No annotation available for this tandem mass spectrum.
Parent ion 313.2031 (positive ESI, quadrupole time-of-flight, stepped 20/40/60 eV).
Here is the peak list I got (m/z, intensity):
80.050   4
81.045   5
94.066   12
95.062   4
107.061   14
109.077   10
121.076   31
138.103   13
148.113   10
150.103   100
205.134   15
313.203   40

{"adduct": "[M+H]+", "formula": "C18H24N4O", "smiles": "Cc1cc(C)c(NC(=O)CN2Cc3c[nH]nc3C(C)C2)c(C)c1", "name": "2-{7-methyl-2H,4H,5H,6H,7H-pyrazolo[4,3-c]pyridin-5-yl}-N-(2,4,6-trimethylphenyl)acetamide"}
